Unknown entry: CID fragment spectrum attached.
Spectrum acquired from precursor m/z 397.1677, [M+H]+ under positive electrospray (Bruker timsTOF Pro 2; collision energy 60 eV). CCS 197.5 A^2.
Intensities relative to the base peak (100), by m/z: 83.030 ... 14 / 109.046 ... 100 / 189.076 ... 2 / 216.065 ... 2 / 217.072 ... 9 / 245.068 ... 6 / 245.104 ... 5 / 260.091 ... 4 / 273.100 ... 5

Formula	C21H21FN4O3
Smiles	CCCc1nc2c3cc(OC)c(OC)cc3n(Cc3cccc(F)c3)c(=O)n2n1
